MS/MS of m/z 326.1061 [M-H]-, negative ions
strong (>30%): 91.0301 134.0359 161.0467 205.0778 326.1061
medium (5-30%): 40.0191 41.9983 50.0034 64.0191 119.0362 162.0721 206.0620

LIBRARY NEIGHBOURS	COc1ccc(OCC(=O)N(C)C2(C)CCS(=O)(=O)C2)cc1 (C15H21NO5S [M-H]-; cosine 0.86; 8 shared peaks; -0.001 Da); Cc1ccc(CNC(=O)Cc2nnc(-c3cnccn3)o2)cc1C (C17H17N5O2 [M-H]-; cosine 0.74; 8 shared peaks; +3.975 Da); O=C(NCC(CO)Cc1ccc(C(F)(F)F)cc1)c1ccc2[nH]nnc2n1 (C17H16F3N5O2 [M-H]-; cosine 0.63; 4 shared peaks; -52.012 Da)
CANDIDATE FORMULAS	C16H14FN5O2 (+0.7 ppm), C19H13N5O (+4.2 ppm), C14H19FN3O3P (-4.4 ppm); 22 CHNOPSFCl formulas within 5 ppm
FORMULA	C16H14FN5O2
GROUPS	amide; benzene ring; aryl fluoride
SMILES	CC(NC(=O)Cc1nnc(-c2cnccn2)o1)c1ccc(F)cc1
NAME	N-[1-(4-FLUOROPHENYL)ETHYL]-2-[5-(PYRAZIN-2-YL)-1,3,4-OXADIAZOL-2-YL]ACETAMIDE
INSTRUMENT	Orbitrap ID-X, MSn scans merged into one pseudo-MS2
COLLISION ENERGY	NCE 20/30/40/60 merged
